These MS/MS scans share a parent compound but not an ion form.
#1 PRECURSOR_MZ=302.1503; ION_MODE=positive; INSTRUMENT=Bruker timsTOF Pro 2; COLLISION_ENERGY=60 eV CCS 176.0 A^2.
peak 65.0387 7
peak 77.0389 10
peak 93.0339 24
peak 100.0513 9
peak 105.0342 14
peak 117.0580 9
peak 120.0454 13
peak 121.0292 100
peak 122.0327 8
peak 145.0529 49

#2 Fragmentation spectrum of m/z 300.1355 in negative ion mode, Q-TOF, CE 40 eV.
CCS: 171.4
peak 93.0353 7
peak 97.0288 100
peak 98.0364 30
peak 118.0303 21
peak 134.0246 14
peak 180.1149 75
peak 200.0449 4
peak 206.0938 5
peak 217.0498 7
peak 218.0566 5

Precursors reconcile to 301.1430 from 302.1503 as [M+H]+; 301.1428 from 300.1355 as [M-H]-.
Question: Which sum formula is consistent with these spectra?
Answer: C16H19N3O3
Question: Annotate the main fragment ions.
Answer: from the [M+H]+ precursor, 100.0513 C3H6N3O+, 93.0339 C6H5O+, 77.0389 C6H5+, 65.0387 C5H5+
Question: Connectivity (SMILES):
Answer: O=C(Cc1noc(-c2ccccc2O)n1)NC1CCCCC1
